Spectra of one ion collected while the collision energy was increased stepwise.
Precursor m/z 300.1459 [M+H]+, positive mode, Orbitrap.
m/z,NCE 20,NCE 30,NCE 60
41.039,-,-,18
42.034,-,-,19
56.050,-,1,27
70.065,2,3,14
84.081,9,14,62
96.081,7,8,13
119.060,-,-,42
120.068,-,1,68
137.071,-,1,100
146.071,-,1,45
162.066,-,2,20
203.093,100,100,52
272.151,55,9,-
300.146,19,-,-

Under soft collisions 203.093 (C10H11N4O+) leads; under hard collisions 137.071 (C7H9N2O+) leads.
1. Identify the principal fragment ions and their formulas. 272.151 C14H18N5O+; 203.093 C10H11N4O+; 162.066 C8H8N3O+; 146.071 C8H8N3+; 137.071 C7H9N2O+; 120.068 C7H8N2+; 119.060 C7H7N2+; 96.081 C6H10N+
2. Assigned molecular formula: C15H17N5O2
3. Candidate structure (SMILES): Cc1noc(-c2ccc(N3CCN(C4CC4)C(=O)C3)nc2)n1
